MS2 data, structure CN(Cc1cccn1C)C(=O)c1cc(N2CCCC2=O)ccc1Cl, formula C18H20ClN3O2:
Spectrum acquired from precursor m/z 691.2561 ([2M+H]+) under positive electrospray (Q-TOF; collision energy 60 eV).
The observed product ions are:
93.057 28 C6H7N+
94.066 999 C6H8N+
187.125 102
222.036 71
265.074 28 C13H14ClN2O2+
Ion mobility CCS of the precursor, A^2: 251.2
